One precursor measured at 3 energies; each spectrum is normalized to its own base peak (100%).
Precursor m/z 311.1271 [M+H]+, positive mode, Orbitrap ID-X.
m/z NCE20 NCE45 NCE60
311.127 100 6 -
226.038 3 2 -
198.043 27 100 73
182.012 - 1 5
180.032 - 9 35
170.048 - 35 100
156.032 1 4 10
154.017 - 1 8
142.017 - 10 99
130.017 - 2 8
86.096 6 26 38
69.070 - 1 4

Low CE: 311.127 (C14H20ClN4O2+) most intense. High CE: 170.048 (C7H9ClN3+) most intense.
1. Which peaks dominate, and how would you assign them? 198.043 C8H9ClN3O+; 180.032 C8H7ClN3+; 170.048 C7H9ClN3+; 142.017 C5H5ClN3+; 86.096 C5H12N+
2. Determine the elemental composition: C14H19ClN4O2
3. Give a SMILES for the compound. O=C(C1CN(c2ncc(Cl)cn2)CCO1)N1CCCCC1
